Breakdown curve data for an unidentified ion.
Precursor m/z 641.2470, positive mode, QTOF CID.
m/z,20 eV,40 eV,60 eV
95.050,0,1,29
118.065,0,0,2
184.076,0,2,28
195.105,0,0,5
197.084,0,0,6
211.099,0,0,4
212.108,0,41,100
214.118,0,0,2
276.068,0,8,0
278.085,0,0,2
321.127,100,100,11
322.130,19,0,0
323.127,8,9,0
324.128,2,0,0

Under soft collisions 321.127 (C16H21N2O3S+) leads; under hard collisions 212.108 (C14H14NO+) leads.
adduct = [2M+H]+
formula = C16H20N2O3S
smiles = C(=O)(C1=CCCC1)N1CCc2ccc(S(=O)(=O)NCC)cc21
